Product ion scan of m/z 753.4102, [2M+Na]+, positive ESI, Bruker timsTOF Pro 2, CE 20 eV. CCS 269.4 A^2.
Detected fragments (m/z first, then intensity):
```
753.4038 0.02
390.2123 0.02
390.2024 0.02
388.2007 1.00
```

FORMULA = C22H27N3O2
FRAGMENTS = 388.2007 C22H27N3NaO2+
